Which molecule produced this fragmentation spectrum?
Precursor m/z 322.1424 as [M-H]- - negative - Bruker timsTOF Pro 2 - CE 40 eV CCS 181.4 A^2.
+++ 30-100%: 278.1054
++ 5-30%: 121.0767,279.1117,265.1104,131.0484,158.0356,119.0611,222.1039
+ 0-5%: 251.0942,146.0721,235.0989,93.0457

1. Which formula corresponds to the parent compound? C16H17N7O
2. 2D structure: C1CCc2n[nH]c(C(=O)Nc3cccc(-c4nnnn4C)c3)c2C1
